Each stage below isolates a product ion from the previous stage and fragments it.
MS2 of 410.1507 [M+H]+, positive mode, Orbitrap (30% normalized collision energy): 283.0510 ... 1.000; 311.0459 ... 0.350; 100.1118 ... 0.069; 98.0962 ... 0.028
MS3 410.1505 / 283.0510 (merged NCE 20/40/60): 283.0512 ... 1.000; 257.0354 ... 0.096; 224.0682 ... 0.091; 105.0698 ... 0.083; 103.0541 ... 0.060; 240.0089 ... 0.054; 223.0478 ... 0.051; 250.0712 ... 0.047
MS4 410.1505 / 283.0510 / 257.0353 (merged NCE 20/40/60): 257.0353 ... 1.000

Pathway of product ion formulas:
C20H23F3N3OS+, minus C7H13NO gives C13H10F3N2S+, minus C2H2 gives C11H8F3N2S+
What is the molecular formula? C20H22F3N3OS
Annotation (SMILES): CC1CCCN(C(=O)C(C)Sc2nc(-c3ccccc3)cc(C(F)(F)F)n2)C1
